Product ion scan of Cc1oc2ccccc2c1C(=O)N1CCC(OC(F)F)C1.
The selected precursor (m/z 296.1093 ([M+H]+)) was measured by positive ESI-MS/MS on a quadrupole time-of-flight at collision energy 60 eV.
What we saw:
strong [above 30% of base peak] | 77.039 [C6H5+], 103.055 [C8H7+], 159.044 [C10H7O2+]
medium [5-30%] | 88.019 [C3H3FNO+], 102.047 [C8H6+], 131.050 [C9H7O+]
weak [below 5%] | 78.034 [C5H4N+], 89.039 [C7H5+]
